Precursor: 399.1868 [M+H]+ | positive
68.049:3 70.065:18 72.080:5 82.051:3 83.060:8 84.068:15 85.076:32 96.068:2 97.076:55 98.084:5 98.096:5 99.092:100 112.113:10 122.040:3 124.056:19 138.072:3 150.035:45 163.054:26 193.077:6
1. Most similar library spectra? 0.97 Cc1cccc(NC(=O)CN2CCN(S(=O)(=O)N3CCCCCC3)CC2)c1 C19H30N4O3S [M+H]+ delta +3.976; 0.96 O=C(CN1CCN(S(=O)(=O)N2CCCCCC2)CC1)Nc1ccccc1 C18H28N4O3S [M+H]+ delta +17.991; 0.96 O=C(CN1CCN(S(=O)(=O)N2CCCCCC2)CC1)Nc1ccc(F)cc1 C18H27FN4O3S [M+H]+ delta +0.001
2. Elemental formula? C18H27FN4O3S
3. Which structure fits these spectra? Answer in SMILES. O=C(CN1CCN(S(=O)(=O)N2CCCCCC2)CC1)Nc1cccc(F)c1
4. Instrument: Bruker timsTOF Pro 2
5. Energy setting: 60 eV
6. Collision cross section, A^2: 200.8
